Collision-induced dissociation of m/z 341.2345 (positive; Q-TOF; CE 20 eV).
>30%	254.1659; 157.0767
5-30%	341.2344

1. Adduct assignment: [M+H]+
2. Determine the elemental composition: C20H28N4O
3. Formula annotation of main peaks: 254.1659 C16H20N3+; 157.0767 C10H9N2+
4. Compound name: 4-[(1-{[4-(1H-pyrazol-1-yl)phenyl]methyl}piperidin-4-yl)methyl]morpholine
5. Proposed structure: c1cnn(-c2ccc(CN3CCC(CN4CCOCC4)CC3)cc2)c1
